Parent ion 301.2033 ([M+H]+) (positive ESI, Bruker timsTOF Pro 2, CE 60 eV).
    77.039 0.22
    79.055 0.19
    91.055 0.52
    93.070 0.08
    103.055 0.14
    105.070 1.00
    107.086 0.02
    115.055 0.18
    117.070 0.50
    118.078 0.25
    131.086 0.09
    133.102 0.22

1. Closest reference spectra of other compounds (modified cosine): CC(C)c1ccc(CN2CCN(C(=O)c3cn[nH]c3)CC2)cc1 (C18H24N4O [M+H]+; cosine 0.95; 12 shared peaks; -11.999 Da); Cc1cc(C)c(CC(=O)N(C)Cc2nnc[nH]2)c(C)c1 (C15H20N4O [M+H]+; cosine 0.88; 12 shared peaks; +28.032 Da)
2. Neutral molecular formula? C17H24N4O
3. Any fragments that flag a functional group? 91.055 = benzyl/tropylium, 77.039 = phenyl
4. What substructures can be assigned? methoxy, tertiary amine, benzene ring, pyrrolidine
5. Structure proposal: COc1ccc(C(C)C)cc1CN1CCCC1c1ncn[nH]1
